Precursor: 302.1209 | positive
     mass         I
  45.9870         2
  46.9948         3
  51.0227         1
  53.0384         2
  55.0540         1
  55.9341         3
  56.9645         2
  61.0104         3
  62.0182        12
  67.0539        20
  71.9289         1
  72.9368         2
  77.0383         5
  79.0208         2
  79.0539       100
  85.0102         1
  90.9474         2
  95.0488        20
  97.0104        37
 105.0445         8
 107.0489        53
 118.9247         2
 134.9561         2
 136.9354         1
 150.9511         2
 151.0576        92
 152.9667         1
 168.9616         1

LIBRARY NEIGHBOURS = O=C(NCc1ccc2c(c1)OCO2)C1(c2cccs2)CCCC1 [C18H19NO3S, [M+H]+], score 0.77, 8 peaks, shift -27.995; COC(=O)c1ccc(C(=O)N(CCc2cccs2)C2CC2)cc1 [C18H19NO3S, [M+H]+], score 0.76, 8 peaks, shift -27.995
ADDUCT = [M+H-H2O]+
CANDIDATE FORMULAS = C17H21NO3S (-0.1 ppm), C8H23FN5O3PS (-0.4 ppm), C7H17ClF3N9 (-1.8 ppm), C12H21F4NO2S (+4.0 ppm); 21 CHNOPSFCl formulas within 5 ppm
FORMULA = C17H21NO3S
SMILES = O=C(NCCC(O)c1ccco1)C1(c2cccs2)CCCC1
INSTRUMENT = Orbitrap ID-X
COLLISION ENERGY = NCE 60
